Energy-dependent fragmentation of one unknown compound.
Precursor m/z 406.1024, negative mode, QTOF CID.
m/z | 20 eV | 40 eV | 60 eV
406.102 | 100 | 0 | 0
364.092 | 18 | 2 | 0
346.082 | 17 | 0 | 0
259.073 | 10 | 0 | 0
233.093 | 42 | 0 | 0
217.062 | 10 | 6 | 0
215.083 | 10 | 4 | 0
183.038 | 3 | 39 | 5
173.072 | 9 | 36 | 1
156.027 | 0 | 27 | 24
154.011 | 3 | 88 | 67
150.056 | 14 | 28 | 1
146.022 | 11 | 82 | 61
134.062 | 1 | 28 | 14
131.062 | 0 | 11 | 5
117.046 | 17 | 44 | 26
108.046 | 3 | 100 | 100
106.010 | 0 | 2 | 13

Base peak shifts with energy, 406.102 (C19H15F3N3O4-) first, then 108.046 (C6H6NO-) at the top of the ramp.
Adduct: [M-H]-
Fragments: 364.092 C17H13F3N3O3-; 346.082 C19H12N3O4-; 233.093 C12H13N2O3-; 217.062 C11H9N2O3-; 183.038 C8H5F2N2O-; 173.072 C10H9N2O-; 156.027 C7H4F2NO-; 154.011 C7H2F2NO-
Formula: C19H16F3N3O4
Smiles: CC(=O)N1CC(C(=O)NCC(=O)Nc2ccc(F)c(F)c2F)Oc2ccccc21
Name: 2-[(4-acetyl-3,4-dihydro-2H-1,4-benzoxazin-2-yl)formamido]-N-(2,3,4-trifluorophenyl)acetamide
